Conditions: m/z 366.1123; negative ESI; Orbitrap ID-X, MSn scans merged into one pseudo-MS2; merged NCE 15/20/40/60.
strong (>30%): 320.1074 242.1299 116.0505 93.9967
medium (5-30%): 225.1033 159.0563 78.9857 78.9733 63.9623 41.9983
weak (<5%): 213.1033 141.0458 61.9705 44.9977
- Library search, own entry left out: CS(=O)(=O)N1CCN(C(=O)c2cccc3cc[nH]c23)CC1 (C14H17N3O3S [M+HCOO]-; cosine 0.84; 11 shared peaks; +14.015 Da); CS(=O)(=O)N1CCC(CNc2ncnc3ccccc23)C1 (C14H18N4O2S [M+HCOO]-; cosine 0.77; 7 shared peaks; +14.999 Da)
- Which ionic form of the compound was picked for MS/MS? [M+HCOO]-
- Candidate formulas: C16H12FN7 (+0.9 ppm), C15H19N3O3S (-1.9 ppm), C13H13F2N7O (-2.7 ppm); 27 CHNOPSFCl formulas within 5 ppm
- Give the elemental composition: C15H19N3O3S
- Parent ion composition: C16H20N3O5S-
- Degrees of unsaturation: 8
- Top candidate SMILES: c1cccc2cc(C(=O)NC3CCCN(S(C)(=O)=O)C3)[nH]c12
